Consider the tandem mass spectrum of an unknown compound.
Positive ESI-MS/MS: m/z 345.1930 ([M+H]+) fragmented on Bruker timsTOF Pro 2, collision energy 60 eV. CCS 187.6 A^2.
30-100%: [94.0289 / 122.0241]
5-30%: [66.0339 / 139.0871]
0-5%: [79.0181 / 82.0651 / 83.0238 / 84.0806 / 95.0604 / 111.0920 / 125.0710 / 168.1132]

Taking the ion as [M+H]+, the neutral mass is 345.1930 - 1.0073 = 344.1857 Da.
Exam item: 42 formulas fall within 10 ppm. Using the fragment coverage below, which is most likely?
C11H24N10OS +0.6 ppm, 100%
C15H25FN4O4 -0.8 ppm, 100%
C18H24N4O3 +2.6 ppm, 100%
Result: C18H24N4O3 (+2.6 ppm, RDBE 9). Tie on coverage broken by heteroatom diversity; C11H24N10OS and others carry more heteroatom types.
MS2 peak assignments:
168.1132 C8H14N3O+, loss of C10H11NO2
139.0871 C7H11N2O+, loss of C11H14N2O2
122.0241 C6H4NO2+, loss of C12H21N3O
94.0289 C5H4NO+, loss of C13H21N3O2
84.0806 C5H10N+, loss of C13H15N3O3; tetrahydropyridinium (piperidine type)
82.0651 C5H8N+, loss of C13H17N3O3
66.0339 C4H4N+, loss of C14H21N3O3
Explained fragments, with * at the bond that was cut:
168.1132 *N1CCCC(c2nc(C)no2)C1
122.0241 *Oc1ccc(C(*)=O)cn1
94.0289 *Oc1ccc(*)cn1
84.0806 *C1CCCN(*)C1
The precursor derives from 5-[3-(3-methyl-1,2,4-oxadiazol-5-yl)piperidine-1-carbonyl]-2-(2-methylpropoxy)pyridine (C18H24N4O3), SMILES Cc1noc(C2CCCN(C(=O)c3ccc(OCC(C)C)nc3)C2)n1.
